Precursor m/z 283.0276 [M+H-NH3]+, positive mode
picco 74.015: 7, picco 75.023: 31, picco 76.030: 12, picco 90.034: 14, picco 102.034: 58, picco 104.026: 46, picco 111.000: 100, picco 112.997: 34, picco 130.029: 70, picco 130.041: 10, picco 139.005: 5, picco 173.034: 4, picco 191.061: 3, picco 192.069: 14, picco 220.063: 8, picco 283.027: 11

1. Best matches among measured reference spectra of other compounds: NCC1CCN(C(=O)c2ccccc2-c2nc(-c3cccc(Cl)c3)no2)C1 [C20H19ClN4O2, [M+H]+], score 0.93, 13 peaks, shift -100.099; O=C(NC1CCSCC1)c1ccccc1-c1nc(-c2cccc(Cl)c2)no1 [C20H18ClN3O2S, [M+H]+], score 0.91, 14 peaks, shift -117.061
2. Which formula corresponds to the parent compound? C15H10ClN3O2
3. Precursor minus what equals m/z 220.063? CClO
4. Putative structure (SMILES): c1ccc(Cl)cc1-c1noc(-c2ccccc2C(N)=O)n1
5. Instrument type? Bruker timsTOF Pro 2
6. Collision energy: 40 eV
7. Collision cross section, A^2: 162.9
